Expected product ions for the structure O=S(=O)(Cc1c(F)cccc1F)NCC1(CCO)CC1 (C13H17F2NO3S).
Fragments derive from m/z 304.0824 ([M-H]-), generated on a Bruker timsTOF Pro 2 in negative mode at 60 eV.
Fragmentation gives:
64.9709, 15 <HO2S->; 81.0362, 13; 110.0399, 100; 124.0329, 13; 185.9964, 2; 186.0737, 45
